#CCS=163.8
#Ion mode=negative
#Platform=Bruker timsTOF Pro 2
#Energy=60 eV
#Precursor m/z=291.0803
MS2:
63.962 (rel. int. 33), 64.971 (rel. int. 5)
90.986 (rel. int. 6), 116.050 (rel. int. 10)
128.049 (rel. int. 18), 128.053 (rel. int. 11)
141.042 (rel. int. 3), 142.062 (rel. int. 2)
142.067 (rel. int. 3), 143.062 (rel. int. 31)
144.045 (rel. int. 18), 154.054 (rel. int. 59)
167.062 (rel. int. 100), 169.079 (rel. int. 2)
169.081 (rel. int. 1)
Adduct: [M-H]-
Formula: C14H16N2O3S
Rdbe: 8
Smiles: C1COCCC1NS(=O)(=O)c1cccc2ncccc12
